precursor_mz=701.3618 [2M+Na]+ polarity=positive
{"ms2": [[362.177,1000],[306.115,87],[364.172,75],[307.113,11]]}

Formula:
C18H29NO3S
Peak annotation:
306.115 C14H21NNaO3S+
Structure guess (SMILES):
CC(NCC1CCS(=O)(=O)CC1)c1ccc(OC(C)(C)C)cc1
What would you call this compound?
4-[({1-[4-(tert-butoxy)phenyl]ethyl}amino)methyl]-1lambda6-thiane-1,1-dione
Which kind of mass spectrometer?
Bruker timsTOF Pro 2
Energy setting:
40 eV
Collision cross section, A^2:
253.8
